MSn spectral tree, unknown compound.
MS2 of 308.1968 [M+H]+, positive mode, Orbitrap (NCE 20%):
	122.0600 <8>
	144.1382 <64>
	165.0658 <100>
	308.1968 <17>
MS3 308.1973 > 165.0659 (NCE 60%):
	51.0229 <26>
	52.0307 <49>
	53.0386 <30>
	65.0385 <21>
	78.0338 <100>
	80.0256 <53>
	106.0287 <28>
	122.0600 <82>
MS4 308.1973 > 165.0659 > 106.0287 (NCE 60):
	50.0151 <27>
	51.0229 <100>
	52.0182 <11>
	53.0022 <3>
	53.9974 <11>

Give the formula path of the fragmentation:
C16H26N3O3+ -(C8H17NO)-> C8H9N2O2+ -(C2H5NO)-> C6H4NO+
Formula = C16H25N3O3
Smiles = COc1ccc(CNC(=O)N2CCC(O)CC(C)(C)C2)nc1
